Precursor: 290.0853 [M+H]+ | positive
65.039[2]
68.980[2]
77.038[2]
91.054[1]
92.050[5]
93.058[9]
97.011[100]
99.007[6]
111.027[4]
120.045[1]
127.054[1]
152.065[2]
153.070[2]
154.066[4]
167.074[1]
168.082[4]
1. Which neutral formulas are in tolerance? C8H21ClN3O2PS (-0.1 ppm), C8H15N7OS2 (+0.3 ppm), C15H15NO3S (+2.6 ppm), C7H14ClF2N5O3 (+9.3 ppm); 36 CHNOPSFCl formulas within 10 ppm
2. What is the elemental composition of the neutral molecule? C15H15NO3S
3. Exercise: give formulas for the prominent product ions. 111.027 C6H7S+; 97.011 C5H5S+; 93.058 C6H7N+; 92.050 C6H6N+
4. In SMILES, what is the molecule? COC(=O)c1cccc(NC(=O)CCc2cccs2)c1
5. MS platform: Bruker timsTOF Pro 2
6. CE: 60 eV
7. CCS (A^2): 167.1
